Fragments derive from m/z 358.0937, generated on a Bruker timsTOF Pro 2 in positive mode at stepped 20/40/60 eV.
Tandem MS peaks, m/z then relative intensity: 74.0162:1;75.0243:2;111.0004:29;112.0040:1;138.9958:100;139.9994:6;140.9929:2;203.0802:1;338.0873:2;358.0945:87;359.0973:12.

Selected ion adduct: [M+H]+. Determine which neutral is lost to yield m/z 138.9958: C9H12F3N3. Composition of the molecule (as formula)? C16H15ClF3N3O. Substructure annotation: amide, benzene ring, piperidine, imidazole, trifluoromethyl, aryl chloride. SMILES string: O=C(c1ccccc1Cl)N1CCCC(c2ncc(C(F)(F)F)[nH]2)C1.
